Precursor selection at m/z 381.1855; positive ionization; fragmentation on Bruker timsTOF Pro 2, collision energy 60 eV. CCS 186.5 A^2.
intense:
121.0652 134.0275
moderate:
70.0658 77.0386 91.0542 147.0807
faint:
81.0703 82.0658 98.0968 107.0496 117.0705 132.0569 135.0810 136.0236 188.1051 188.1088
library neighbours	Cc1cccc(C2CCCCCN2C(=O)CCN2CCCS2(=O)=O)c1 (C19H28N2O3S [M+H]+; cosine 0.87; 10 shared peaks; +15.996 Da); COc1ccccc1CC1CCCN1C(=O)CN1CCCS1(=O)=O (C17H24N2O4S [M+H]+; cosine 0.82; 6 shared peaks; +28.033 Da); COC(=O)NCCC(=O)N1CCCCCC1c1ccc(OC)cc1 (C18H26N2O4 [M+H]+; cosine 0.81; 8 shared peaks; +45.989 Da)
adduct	[M+H]+
neutral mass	380.1770
candidate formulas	C16H29FN2O5S (+0.3 ppm), C21H30Cl2N2 (-1.0 ppm), C17H25FN6OS (-3.2 ppm), C19H28N2O4S (+3.3 ppm), C13H28ClF3N4O3 (-5.2 ppm); 80 CHNOPSFCl formulas within 10 ppm
formula	C19H28N2O4S
precursor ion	C19H29N2O4S+
fragments	147.0807 C10H11O+; 134.0275 C4H8NO2S+; 121.0652 C8H9O+; 117.0705 C9H9+; 98.0968 C6H12N+; 91.0542 C7H7+; 77.0386 C6H5+; 70.0658 C4H8N+
diagnostic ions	91.0542 = benzyl/tropylium, 77.0386 = phenyl
smiles	COc1ccc(C2CCCCCN2C(=O)CCN2CCCS2(=O)=O)cc1
name	2-{3-[2-(4-methoxyphenyl)azepan-1-yl]-3-oxopropyl}-1lambda6,2-thiazolidine-1,1-dione
